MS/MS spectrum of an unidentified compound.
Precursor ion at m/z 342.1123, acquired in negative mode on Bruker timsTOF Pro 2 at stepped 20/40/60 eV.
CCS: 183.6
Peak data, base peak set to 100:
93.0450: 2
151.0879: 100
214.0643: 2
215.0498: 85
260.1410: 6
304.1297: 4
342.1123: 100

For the [M-H]- case the neutral comes to 342.1123 + 1.0073 = 343.1196 Da.
formula_candidates=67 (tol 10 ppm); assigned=C14H21N3O5S; error=-1.8 ppm; rdbe=6
Fragment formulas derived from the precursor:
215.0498 C8H11N2O3S-, loss of C6H9NO2
151.0879 C8H11N2O-, loss of C6H9NO4S
Substructure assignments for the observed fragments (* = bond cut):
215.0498 *S(=O)(=O)c1cnn(C2CCOCC2)c1
151.0879 *c1cnn(C2CCOCC2)c1
The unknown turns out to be rac-(2R,5R)-5-methyl-1-{[1-(oxan-4-yl)-1H-pyrazol-4-yl]sulfonyl}pyrrolidine-2-carboxylic acid; its formula is C14H21N3O5S and its SMILES is c1c(S(=O)(=O)N2C(C)CCC2C(=O)O)cnn1C1CCOCC1.
